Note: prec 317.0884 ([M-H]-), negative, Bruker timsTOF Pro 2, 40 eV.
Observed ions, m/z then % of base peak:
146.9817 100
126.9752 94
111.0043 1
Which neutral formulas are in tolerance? C13H22Cl2F2O2 (-2.6 ppm), C14H17ClF2N2O2 (+3.2 ppm), C19H20Cl2 (+4.6 ppm), C17H13F3N2O (-7.3 ppm), C12H19FN4OS2 (-8.7 ppm); 66 CHNOPSFCl formulas within 10 ppm
Determine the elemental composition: C14H17ClF2N2O2
Peak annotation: 146.9817 C6H2ClF2-, 126.9752 C6HClF-
Best-matching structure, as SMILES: CCNC(=O)C(C)(C)CNC(=O)c1cc(F)c(Cl)cc1F
